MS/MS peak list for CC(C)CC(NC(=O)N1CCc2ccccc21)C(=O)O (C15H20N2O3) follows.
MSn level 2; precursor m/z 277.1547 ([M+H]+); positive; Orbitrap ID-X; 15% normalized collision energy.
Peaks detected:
86.0960: 27 | 120.0803: 4 | 146.0596: 67 | 231.1488: 100 | 259.1436: 12 | 277.1543: 37
